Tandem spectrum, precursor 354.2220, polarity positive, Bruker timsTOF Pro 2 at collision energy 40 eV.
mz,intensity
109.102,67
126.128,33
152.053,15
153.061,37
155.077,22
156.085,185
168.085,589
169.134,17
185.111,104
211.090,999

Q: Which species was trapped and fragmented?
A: [M+H]+
Q: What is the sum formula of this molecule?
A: C18H31N3O2S
Q: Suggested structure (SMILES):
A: C1(C)(C)OC(C)(C)CC1NC(=O)NCCc1nc(C(C)(C)C)cs1
